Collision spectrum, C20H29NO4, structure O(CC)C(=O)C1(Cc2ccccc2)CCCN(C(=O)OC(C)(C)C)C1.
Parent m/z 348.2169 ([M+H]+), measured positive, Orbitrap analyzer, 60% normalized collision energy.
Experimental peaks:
High, 30-100%	186.0914	91.0539
Mid, 5-30%	157.1009	157.0646	129.0695
Low, 0-5%	185.0960	183.0804
